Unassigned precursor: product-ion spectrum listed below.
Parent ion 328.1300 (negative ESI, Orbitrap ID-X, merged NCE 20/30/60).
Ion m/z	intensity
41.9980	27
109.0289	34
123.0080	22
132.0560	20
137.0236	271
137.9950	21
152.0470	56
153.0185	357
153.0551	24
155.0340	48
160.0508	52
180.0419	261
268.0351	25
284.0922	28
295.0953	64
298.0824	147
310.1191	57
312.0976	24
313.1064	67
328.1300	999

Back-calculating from [M-H]-, 328.1300 + 1.0073 yields a neutral mass of 329.1373 Da.
With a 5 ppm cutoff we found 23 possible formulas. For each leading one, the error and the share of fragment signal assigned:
C15H21F2N3OS -0.2 ppm, 98%
C17H19N3O4 -0.8 ppm, 98%
C12H20ClN7O2 +1.7 ppm, 98%
Parsimony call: C17H19N3O4 (-0.8 ppm, RDBE 10) beats C12H20ClN7O2, which covers the fragments equally but needs more heteroatom kinds.
Main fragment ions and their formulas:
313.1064 C16H15N3O4-, loss of a methyl radical (CH3)
310.1191 C17H16N3O3-, loss of water (H2O)
298.0824 C15H12N3O4-, loss of C2H6
295.0953 C16H13N3O3-, loss of CH5O
160.0508 C8H6N3O-, loss of C9H12O3
The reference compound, COc1cc(C(=O)NN=C(C)c2cccnc2)cc(OC)c1OC, has the formula C17H19N3O4.
